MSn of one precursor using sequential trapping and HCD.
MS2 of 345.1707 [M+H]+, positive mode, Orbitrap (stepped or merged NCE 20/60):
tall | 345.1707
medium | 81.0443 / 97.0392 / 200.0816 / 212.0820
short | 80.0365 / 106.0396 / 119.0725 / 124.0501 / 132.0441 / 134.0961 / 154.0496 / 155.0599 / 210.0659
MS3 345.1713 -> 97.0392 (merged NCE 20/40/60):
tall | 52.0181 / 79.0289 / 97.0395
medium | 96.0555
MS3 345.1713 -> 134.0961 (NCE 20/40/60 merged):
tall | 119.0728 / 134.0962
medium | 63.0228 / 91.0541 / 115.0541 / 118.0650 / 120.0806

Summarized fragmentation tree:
C21H21N4O+ -(C12H9N3O)-> C9H12N+
Which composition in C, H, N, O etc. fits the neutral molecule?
C21H20N4O
Give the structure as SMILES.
CCc1cccc(C)c1Nc1c(-c2ccccc2O)nc2cnccn12
Compound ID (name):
2-{3-[(2-ethyl-6-methylphenyl)amino]imidazo[1,2-a]pyrazin-2-yl}phenol
